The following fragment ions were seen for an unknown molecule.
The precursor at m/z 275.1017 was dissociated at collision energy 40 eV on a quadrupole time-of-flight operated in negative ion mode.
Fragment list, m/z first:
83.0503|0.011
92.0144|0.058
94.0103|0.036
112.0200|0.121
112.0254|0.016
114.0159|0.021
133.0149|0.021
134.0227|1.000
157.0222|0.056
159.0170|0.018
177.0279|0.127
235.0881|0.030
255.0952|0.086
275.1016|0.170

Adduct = [M-H]-
Formula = C12H15F3N2O2
Groups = amide, alcohol, trifluoromethyl
Smiles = O=C(NCC1CCCC1O)c1ccc(C(F)(F)F)[nH]1
